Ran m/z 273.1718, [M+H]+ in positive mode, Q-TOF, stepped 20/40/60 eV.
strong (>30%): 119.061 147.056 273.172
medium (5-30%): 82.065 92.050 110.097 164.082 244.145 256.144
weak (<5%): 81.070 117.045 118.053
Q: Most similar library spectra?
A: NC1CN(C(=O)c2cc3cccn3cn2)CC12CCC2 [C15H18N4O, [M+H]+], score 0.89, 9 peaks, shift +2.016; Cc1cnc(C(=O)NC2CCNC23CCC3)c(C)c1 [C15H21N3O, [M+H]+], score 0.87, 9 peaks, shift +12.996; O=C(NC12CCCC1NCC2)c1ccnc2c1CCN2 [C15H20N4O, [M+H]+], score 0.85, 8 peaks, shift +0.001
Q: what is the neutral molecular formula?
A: C15H20N4O
Q: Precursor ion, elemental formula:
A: C15H21N4O+
Q: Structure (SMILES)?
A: c12c(C(=O)NC3CCNC34CCC4)ccnc1NCC2
